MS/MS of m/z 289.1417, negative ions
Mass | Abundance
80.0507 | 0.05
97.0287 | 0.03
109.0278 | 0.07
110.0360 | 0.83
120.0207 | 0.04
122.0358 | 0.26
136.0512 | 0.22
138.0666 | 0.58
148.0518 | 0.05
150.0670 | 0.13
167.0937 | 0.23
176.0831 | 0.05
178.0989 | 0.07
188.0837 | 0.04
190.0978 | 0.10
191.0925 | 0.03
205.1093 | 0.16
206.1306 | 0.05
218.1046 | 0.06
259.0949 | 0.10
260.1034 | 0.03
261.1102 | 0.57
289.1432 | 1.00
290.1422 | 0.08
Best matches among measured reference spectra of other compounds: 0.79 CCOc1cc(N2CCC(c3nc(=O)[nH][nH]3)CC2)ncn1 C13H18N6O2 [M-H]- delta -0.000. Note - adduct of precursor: [M-H]-. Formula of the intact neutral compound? C13H18N6O2. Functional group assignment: piperidine; pyrimidine. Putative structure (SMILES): CCOc1cc(N2CCCC(c3nc(=O)[nH][nH]3)C2)ncn1. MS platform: Bruker timsTOF Pro 2. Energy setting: 40 eV. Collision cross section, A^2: 169.4.
